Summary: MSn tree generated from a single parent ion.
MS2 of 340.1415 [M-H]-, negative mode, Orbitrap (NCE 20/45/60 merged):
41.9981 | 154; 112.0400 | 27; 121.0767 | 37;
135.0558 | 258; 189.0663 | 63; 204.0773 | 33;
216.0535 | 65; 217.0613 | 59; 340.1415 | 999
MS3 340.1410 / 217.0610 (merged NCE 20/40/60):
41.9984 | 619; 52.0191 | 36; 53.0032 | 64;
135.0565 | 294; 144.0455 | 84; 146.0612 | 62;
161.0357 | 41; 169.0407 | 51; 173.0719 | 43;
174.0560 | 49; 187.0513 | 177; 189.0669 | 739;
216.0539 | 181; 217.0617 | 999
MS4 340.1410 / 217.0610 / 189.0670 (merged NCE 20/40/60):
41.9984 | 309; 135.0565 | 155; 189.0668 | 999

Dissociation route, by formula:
C17H18N5O3-, minus C6H9N3 gives C11H9N2O3-, minus CO gives C10H9N2O2-
formula	C17H19N5O3
smiles	CN1C(=O)CC(C(=O)Nc2cccc(C(N)=O)c2)C1c1ccnn1C
